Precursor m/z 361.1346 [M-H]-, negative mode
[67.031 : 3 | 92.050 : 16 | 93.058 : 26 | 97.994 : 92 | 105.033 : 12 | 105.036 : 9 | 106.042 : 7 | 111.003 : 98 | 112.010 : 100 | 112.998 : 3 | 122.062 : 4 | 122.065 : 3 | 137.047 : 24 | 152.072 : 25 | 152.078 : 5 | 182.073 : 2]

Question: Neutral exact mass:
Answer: 362.1413
Question: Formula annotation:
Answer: C17H22N4O3S
Question: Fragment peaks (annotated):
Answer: 152.072 C8H10NO2-; 112.010 C4H4N2S-; 111.003 C4H3N2S-; 97.994 C3H2N2S-; 92.050 C6H6N-
Question: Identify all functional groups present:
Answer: ester; amide; methoxy; tertiary amine; pyrrolidine; thiazole
Question: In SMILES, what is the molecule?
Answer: COC(=O)c1c(C)[nH]c(C(=O)Nc2nc(CN3CCCC3)cs2)c1C
Question: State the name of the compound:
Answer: methyl 2,4-dimethyl-5-({4-[(pyrrolidin-1-yl)methyl]-1,3-thiazol-2-yl}carbamoyl)-1H-pyrrole-3-carboxylate
Question: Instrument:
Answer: Bruker timsTOF Pro 2
Question: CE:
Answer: 60 eV
Question: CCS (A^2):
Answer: 196.7
